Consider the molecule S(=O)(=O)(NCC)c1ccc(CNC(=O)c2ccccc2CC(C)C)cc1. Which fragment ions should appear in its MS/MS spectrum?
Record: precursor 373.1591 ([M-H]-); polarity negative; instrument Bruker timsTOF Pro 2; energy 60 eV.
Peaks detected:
strong (>30%): 64.9711 [HO2S-] 108.0129 [C2H6NO2S-] 119.0610 139.9932 [C6H4O2S-] 147.0932 176.1083 [C11H14NO-]
medium (5-30%): 184.0425 [C8H10NO2S-] 211.0548 [C9H11N2O2S-]
